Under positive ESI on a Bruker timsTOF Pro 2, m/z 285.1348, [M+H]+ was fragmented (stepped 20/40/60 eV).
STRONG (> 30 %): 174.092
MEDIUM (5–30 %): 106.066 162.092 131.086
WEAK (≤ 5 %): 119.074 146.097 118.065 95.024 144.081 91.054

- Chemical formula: C15H16N4O2
- Name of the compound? N-{[4-(2-oxopyrrolidin-1-yl)phenyl]methyl}-1H-pyrazole-3-carboxamide
- Structure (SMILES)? O=C(NCc1ccc(N2CCCC2=O)cc1)c1cc[nH]n1
